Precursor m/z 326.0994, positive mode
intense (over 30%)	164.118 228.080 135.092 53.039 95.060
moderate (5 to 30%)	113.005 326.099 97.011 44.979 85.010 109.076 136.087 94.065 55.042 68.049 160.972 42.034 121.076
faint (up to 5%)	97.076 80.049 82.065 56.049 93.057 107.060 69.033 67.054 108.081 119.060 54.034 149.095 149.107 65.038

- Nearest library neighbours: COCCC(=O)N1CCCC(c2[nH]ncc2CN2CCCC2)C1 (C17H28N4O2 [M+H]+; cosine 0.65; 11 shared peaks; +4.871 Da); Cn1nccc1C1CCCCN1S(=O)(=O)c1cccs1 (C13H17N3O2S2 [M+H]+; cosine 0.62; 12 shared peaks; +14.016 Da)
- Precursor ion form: [M+H]+
- Formula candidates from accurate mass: C14H19N3O2S2 (+0.8 ppm), C9H20ClF3N3O2P (-3.9 ppm), C11H12FN7O4 (-4.2 ppm), C10H20Cl2F3N3O (-4.4 ppm); 35 CHNOPSFCl formulas within 5 ppm
- What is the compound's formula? C14H19N3O2S2
- Proposed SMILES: Cc1ccc(S(=O)(=O)N2CCCC(c3ccn(C)n3)C2)s1
- MS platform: Orbitrap ID-X, MSn scans merged into one pseudo-MS2
- Collision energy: NCE 20/40/45/60 merged
